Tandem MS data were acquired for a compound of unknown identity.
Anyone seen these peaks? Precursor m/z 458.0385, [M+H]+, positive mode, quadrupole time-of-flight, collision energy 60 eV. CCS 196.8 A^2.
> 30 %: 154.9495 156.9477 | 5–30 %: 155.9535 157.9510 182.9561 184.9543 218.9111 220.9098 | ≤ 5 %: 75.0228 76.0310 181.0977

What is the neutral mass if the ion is [M+H]+? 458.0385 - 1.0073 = 457.0312 Da.
Elemental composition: C17H20BrN3O5S, +1.1 ppm, RDBE 9.
Fragment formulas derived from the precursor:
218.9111 C6H4BrO2S+, loss of C11H17N3O3
154.9495 C6H4Br+, loss of C11H17N3O5S
The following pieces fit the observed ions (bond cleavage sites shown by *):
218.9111 *S(=O)(=O)c1ccc(Br)cc1
154.9495 *c1ccc(Br)cc1
Taken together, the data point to CN(CC(=O)N1CC2(C)C(=O)NC(=O)C2(C)C1)S(=O)(=O)c1ccc(Br)cc1 (C17H20BrN3O5S).
